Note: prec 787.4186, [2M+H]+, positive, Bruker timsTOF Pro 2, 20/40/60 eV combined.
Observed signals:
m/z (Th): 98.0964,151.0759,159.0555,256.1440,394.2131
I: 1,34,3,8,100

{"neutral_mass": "393.2052", "fragments": "394.2131 C23H28N3O3+; 256.1440 C15H18N3O+; 159.0555 C9H7N2O+; 151.0759 C9H11O2+", "formula": "C23H27N3O3", "smiles": "c12cccnc1[nH]cc2CC(=O)N(Cc1ccc(OC)cc1OC)CC1CCC1"}
